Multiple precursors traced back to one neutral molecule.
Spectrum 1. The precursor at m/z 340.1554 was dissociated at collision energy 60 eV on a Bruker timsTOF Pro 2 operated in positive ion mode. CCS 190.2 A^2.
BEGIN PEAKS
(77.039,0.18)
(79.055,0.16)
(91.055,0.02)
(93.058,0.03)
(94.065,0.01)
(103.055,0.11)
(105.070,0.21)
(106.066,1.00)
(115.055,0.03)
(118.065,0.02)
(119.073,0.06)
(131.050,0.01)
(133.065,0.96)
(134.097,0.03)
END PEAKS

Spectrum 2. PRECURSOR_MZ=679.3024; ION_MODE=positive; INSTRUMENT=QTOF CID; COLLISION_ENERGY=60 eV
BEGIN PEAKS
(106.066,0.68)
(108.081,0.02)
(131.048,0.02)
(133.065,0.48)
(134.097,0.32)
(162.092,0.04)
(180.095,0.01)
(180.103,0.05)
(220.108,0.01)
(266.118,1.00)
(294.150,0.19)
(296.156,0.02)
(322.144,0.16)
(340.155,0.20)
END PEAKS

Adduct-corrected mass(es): 339.1481 from 340.1554 as [M+H]+, 339.1476 from 679.3024 as [2M+H]+.
Q: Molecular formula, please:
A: C20H21NO4
Q: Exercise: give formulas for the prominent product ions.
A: from the [2M+H]+ precursor, 340.155 C20H22NO4+; 266.118 C17H16NO2+; 134.097 C9H12N+; 133.065 C9H9O+; 106.066 C7H8N+
Q: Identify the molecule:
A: 3-{4-[2-(2,3-dihydro-1-benzofuran-5-yl)acetamido]phenyl}-2-methylpropanoic acid
Q: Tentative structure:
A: CC(Cc1ccc(NC(=O)Cc2ccc3c(c2)CCO3)cc1)C(=O)O
